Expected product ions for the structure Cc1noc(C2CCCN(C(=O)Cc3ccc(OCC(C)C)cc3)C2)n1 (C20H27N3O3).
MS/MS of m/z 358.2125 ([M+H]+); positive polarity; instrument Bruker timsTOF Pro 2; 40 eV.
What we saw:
107.050 100% = C7H7O+ | 168.114 43% = C8H14N3O+ | 139.087 41% = C7H11N2O+ | 84.081 8% = C5H10N+ | 112.076 4% = C6H10NO+ | 163.112 4% = C11H15O+ | 82.066 3% = C5H8N+ | 77.039 2% = C6H5+ | 125.072 2% = C6H9N2O+
CCS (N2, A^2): 189.6
